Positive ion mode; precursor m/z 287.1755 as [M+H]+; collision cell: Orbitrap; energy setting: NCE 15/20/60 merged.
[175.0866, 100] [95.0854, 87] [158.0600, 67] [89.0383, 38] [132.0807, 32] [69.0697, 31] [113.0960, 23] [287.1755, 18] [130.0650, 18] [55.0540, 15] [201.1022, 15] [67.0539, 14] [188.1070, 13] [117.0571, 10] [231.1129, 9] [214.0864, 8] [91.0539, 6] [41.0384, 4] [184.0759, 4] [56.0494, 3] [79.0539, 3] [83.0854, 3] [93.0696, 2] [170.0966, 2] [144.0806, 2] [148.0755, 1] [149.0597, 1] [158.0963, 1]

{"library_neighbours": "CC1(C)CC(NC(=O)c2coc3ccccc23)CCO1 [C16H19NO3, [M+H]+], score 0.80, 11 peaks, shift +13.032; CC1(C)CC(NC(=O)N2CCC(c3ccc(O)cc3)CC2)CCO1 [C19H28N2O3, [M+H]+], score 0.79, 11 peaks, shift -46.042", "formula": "C17H22N2O2", "smiles": "c1(C(=O)NC2CCOC(C)(C)C2)cc2ccccc2n1C"}
